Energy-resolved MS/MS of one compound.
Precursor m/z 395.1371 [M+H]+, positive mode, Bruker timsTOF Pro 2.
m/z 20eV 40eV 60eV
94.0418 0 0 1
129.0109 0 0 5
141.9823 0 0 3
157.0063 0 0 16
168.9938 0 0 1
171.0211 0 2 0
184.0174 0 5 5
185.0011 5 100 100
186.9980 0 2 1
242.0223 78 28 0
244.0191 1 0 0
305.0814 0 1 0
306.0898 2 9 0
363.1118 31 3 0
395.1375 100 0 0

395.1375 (C19H24ClN2O5+) rules the low-energy spectrum, and 185.0011 (C8H6ClO3+) rules the high-energy one.
fragments: 363.1118 C18H20ClN2O4+; 242.0223 C10H9ClNO4+; 185.0011 C8H6ClO3+; 157.0063 C7H6ClO2+
formula: C19H23ClN2O5
smiles: COc1cc(C(=O)N2CC3CC4CC3C2C4OC)cc(Cl)c1OCC(N)=O
